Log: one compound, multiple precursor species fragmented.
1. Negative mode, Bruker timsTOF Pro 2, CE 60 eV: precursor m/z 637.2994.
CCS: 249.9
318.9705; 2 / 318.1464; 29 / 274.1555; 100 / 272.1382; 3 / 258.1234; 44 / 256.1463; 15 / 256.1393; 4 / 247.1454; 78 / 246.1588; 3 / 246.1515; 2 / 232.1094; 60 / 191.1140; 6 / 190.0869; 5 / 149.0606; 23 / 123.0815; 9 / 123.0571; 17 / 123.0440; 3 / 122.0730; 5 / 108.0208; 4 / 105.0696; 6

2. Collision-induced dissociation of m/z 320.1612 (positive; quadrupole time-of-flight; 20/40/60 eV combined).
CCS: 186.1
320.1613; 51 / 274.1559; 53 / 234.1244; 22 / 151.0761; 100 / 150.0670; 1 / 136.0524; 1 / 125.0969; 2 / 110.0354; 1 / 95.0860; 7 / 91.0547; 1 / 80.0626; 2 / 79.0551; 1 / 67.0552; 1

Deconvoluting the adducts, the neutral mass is 319.1533 from 637.2994 as [2M-H]-, 319.1539 from 320.1612 as [M+H]+.
Which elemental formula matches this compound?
C16H21N3O4
Can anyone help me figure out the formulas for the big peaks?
from the [M+H]+ precursor, 274.1559 C15H20N3O2+, 234.1244 C12H16N3O2+, 151.0761 C9H11O2+, 95.0860 C7H11+
What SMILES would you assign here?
CCc1cc(C(=O)Nc2cnn(C(C)(C)C(=O)O)c2)oc1CC
Record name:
2-[4-(4,5-diethylfuran-2-amido)-1H-pyrazol-1-yl]-2-methylpropanoic acid
